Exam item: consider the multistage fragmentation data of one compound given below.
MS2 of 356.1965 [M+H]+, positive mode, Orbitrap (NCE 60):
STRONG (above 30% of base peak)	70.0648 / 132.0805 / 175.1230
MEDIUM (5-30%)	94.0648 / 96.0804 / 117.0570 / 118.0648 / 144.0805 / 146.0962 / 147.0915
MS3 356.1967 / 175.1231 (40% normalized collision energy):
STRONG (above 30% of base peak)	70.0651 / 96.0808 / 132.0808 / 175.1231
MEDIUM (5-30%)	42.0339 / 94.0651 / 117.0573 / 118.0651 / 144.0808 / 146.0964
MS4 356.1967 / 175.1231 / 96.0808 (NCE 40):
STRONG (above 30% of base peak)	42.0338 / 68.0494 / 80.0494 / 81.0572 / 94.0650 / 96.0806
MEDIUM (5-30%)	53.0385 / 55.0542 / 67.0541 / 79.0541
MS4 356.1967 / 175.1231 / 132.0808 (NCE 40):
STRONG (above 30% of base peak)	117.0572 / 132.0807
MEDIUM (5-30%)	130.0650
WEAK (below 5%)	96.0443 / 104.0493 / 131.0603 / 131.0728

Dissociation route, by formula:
C20H26N3O3+, minus C9H11NO3 gives C11H15N2+, minus C5H5N gives C6H10N+
C20H26N3O3+, minus C9H11NO3 gives C11H15N2+, minus C2H5N gives C9H10N+
Give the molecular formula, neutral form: C20H25N3O3. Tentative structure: COc1ccc(NC(=O)CN2CCC(c3ccccn3)CC2)cc1OC.
